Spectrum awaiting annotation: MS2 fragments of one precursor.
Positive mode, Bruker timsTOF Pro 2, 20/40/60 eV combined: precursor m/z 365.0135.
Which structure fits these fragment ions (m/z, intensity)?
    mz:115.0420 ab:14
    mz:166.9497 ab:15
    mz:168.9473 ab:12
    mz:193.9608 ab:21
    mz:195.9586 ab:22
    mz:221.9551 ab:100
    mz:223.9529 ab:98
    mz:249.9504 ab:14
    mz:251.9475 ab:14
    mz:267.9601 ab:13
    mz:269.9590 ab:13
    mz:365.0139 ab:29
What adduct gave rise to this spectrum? [M+H]+
Formula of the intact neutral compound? C15H13BrN2O4
Inferred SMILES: O=C(O)CN(C(=O)c1cc(=O)c2cc(Br)ccc2[nH]1)C1CC1
